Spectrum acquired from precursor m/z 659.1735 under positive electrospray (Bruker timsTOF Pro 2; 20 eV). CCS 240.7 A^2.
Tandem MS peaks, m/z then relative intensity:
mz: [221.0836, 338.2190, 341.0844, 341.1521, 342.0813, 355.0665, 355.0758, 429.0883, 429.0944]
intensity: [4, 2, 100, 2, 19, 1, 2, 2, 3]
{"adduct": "[2M+Na]+", "formula": "C15H12F2N4O2", "smiles": "Cc1cc(CNC(=O)c2c[nH]nc2-c2c(F)cccc2F)no1"}
